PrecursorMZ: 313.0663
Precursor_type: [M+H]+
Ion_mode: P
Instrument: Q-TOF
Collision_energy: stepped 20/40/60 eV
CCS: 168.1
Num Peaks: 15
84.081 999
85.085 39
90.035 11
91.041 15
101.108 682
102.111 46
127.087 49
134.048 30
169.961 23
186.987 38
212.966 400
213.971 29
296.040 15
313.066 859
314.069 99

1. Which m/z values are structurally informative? 84.081 = tetrahydropyridinium (piperidine type)
2. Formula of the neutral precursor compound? C12H17BrN4O
3. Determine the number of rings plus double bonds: 6
4. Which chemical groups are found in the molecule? secondary amine, urea, pyridine, piperidine, aryl bromide
5. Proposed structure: Cc1ncc(Br)cc1NC(=O)NC1CCCNC1
